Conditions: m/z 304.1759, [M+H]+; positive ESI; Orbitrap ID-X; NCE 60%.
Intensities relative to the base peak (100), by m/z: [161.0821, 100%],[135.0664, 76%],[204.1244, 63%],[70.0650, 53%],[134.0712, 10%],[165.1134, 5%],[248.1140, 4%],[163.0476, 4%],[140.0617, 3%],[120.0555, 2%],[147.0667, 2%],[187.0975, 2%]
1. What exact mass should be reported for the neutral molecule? 303.1695
2. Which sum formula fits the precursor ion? C15H22N5O2+
3. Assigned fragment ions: 248.1140 C11H14N5O2+, 204.1244 C10H14N5+, 161.0821 C8H9N4+, 135.0664 C6H7N4+, 70.0650 C4H8N+
4. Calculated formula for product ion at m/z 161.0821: C8H9N4+
5. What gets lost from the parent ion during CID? C4H8 (butene) to 248.1140, C5H8O2 (C5H8O2 (Boc group as isobutene + CO2)) to 204.1244
6. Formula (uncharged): C15H21N5O2
7. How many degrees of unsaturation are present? 8
8. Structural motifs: aniline nitrogen; carbamate; piperazine; pyrimidine
9. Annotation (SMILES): C1CN(C(=O)OC(C)(C)C)CCN1c1ncnc2cc[nH]c12
